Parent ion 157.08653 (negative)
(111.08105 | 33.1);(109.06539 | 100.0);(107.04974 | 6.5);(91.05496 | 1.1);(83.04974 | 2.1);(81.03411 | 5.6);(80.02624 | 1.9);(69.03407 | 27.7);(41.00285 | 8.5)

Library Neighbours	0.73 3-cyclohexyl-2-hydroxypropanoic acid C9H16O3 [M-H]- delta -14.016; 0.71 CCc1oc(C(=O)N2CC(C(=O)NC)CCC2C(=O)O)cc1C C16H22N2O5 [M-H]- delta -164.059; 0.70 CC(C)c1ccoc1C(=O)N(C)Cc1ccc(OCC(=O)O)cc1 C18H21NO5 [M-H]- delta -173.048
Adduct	[M-H]-
Neutral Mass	158.0943
Candidate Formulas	C8H14O3 (-3.1 ppm)
Formula	C8H14O3
Fragments	111.08105 C7H11O-, 109.06539 C7H9O-, 107.04974 C7H7O-, 69.03407 C4H5O-, 41.00285 C2HO-
Neutral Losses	CH2O2 (formic acid (or H2O + CO)) to 111.08105
Groups	carboxylic acid, alcohol
Smiles	CC1CCC(O)(C(=O)O)CC1
Instrument	Orbitrap ID-X
Collision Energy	NCE 60
